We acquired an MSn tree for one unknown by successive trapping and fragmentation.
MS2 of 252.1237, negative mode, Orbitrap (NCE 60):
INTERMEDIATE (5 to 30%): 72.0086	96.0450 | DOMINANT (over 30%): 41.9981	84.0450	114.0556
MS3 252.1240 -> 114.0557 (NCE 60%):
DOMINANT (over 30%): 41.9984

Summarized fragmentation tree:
C13H18NO4- -(C8H10O2)-> C5H8NO2-
The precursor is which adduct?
[M-H]-
Top-ranked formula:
C13H19NO4
Assigned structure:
O=C(NC1C2CCC(C2)C1C(=O)O)C1CCCO1
